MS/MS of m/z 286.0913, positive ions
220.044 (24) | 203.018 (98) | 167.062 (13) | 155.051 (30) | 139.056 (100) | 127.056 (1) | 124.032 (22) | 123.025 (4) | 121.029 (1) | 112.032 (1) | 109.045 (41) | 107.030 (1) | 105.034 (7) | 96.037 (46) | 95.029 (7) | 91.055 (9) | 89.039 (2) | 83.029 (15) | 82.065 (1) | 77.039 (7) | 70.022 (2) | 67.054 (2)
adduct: [M+H]+
formula: C13H16FNO3S
fragments: 203.018 C8H8FO3S+, 139.056 C8H8FO+, 96.037 C6H5F+
diagnostic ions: 109.045 = fluorobenzyl, 77.039 = phenyl
smiles: COc1ccc(S(=O)(=O)NC2CC=CC2)c(C)c1F
instrument: Bruker timsTOF Pro 2
collision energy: stepped 20/40/60 eV
ccs: 159.9
